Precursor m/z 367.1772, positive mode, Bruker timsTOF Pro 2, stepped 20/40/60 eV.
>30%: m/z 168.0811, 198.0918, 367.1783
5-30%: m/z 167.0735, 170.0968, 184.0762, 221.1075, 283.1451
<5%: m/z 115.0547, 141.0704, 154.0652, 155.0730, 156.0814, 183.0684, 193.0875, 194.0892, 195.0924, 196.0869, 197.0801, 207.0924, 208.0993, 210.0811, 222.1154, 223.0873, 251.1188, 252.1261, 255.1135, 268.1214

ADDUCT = [M+H]+
FORMULA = C20H22N4O3
SMILES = COc1ccc(-c2ccncc2)cc1CN1CCOCC1c1nc(C)no1
